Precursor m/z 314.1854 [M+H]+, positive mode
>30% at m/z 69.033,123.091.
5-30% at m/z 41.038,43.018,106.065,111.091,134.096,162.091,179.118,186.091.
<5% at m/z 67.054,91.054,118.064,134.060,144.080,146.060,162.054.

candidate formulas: C18H23N3O2 (-2.9 ppm), C11H28FN5S2 (+3.5 ppm), C10H25ClFN7O (-3.8 ppm); 13 CHNOPSFCl formulas within 5 ppm
formula: C18H23N3O2
precursor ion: C18H24N3O2+
fragments: 186.091 C12H12NO+; 162.091 C10H12NO+; 134.096 C9H12N+; 123.091 C7H11N2+; 111.091 C6H11N2+; 106.065 C7H8N+; 69.033 C4H5O+; 41.038 C3H5+
smiles: CC(=O)c1ccc(NC(=O)C(C)Cn2nc(C)c(C)c2C)cc1
instrument: Orbitrap ID-X
collision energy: 60% (normalized)
